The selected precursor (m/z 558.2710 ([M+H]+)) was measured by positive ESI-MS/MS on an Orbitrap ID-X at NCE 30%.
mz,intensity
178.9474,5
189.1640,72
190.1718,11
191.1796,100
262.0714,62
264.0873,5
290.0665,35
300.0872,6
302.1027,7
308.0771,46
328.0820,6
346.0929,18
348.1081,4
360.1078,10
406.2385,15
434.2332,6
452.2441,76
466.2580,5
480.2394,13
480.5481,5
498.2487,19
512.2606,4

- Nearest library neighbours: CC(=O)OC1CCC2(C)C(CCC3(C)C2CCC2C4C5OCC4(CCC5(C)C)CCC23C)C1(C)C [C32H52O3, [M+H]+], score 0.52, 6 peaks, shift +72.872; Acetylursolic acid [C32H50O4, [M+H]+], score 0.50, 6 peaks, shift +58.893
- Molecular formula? C30H39NO9
- Report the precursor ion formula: C30H40NO9+
- Chemical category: Amino acids, peptides, and analogues
- What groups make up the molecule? carboxylic acid; ester; lactam; phenol; benzene ring
- Structure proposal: CC(=O)OC1CCC2(C)C(CCC(C)C23Cc2c(O)cc4c(c2O3)CN(C(CCC(=O)O)C(=O)O)C4=O)C1(C)C
